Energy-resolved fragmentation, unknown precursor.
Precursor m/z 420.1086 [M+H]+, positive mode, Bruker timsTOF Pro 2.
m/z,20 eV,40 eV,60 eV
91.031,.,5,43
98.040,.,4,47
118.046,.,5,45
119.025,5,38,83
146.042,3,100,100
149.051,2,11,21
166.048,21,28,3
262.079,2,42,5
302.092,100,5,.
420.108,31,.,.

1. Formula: C19H13F4N5O2
2. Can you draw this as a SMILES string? N#Cc1ccc(C(=O)N2CCC(c3nc(-c4ccc(F)cc4)no3)(C(F)(F)F)C2)[nH]1
